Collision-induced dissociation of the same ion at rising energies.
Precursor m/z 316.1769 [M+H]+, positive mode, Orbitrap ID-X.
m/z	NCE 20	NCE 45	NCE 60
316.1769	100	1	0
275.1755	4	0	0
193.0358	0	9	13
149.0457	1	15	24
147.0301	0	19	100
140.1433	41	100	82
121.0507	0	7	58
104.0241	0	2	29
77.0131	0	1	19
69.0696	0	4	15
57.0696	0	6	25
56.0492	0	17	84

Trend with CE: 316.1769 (C16H22N5O2+) dominant early, 147.0301 (C6H3N4O+) dominant late.
Q: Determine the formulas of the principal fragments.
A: 149.0457 C6H5N4O+; 147.0301 C6H3N4O+; 140.1433 C9H18N+; 121.0507 C5H5N4+; 69.0696 C5H9+; 57.0696 C4H9+; 56.0492 C3H6N+
Q: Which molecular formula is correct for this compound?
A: C16H21N5O2
Q: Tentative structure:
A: O=c1[nH]c2ncncc2nc1C(=O)N1CCC(C(C)(C)C)CC1
